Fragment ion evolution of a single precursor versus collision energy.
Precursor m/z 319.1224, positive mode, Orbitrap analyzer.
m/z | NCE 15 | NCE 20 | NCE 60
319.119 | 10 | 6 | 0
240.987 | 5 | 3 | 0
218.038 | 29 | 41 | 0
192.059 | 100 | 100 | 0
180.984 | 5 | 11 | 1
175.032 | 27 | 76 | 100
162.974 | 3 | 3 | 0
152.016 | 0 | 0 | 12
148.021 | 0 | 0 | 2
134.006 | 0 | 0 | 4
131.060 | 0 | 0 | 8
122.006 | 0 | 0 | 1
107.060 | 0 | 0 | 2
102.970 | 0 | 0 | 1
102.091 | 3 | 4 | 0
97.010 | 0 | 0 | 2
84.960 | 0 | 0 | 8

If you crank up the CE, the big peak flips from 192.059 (C9H10N3S+) to 175.032 (C9H7N2S+).
Question: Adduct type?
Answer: [M+H]+
Question: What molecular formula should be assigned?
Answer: C15H18N4O2S
Question: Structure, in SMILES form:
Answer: O=C(NCc1nccnc1-c1cccs1)NC1CCOCC1
